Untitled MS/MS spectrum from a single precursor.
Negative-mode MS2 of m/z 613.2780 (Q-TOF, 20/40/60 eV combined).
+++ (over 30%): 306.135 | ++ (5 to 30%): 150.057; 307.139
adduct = [2M-H]-
fragments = 306.135 C16H20NO5-; 150.057 C8H8NO2-
formula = C16H21NO5
groups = carboxylic acid, amide, methoxy, benzene ring
smiles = COc1ccccc1C(=O)NCC(C(=O)O)C1CCOCC1
